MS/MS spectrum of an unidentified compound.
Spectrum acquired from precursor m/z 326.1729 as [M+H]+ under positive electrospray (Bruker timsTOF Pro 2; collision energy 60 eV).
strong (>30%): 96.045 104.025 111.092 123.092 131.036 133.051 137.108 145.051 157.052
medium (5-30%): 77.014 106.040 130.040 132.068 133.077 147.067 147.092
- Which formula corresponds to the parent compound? C16H19N7O
- Structure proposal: c1(C)nn(C)c(C)c1C1C(Nc2cnc(C#N)cn2)CC(=O)N1C
- What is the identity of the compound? 5-{[(2S,3R)-1-methyl-5-oxo-2-(1,3,5-trimethyl-1H-pyrazol-4-yl)pyrrolidin-3-yl]amino}pyrazine-2-carbonitrile
